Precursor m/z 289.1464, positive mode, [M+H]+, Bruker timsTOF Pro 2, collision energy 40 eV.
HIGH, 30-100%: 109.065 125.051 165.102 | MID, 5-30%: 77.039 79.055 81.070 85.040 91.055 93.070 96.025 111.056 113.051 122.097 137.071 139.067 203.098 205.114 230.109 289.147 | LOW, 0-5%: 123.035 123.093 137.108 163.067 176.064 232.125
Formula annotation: C15H17FN4O. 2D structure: Cc1nnc(C23CCCC2CN(c2ncccc2F)C3)o1.
